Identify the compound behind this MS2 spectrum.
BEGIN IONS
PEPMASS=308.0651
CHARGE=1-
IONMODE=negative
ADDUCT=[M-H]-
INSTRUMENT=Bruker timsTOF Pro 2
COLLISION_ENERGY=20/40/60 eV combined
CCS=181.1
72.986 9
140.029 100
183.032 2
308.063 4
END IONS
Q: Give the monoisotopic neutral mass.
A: 309.0718
Q: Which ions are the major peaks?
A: 140.029 C5H6N3S-
Q: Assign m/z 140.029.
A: C5H6N3S-
Q: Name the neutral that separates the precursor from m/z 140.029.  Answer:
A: C7H8N2OS
Q: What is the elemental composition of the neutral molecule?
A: C12H15N5OS2
Q: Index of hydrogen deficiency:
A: 8
Q: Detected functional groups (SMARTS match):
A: urea; thiazole
Q: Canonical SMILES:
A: N(CCc1nc(C)cs1)C(=O)Nc1nnc(C2CC2)s1
